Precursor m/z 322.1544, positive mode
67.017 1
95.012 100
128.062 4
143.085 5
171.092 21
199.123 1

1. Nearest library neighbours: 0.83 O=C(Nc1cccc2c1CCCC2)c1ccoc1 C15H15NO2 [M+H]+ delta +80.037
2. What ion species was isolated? [M+H]+
3. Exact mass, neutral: 321.1477
4. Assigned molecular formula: C19H19N3O2
5. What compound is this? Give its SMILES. Cc1cccc(-c2cc3n(n2)CCCN(C(=O)c2ccoc2)C3)c1
6. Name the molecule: 3-furyl[2-(3-methylphenyl)-7,8-dihydro-4H-pyrazolo[1,5-a][1,4]diazepin-5(6H)-yl]methanone
7. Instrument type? Orbitrap ID-X
8. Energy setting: NCE 60
